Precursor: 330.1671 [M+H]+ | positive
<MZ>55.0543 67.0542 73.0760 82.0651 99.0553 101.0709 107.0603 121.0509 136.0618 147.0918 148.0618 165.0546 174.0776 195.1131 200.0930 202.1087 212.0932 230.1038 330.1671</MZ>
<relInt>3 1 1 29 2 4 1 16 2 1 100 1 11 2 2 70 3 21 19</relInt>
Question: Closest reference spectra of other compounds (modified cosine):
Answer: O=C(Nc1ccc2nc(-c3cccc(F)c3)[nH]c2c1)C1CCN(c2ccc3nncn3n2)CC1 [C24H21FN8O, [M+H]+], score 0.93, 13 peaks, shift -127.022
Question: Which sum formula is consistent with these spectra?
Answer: C15H19N7O2
Question: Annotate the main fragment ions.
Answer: 230.1038 C11H12N5O+, 202.1087 C10H12N5+, 148.0618 C6H6N5+, 121.0509 C5H5N4+, 82.0651 C5H8N+
Question: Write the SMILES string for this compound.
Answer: O=C1CN(C(=O)C2CCN(c3ccc4nncn4n3)CC2)CCN1
Question: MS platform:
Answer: Orbitrap ID-X
Question: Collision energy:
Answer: NCE 45
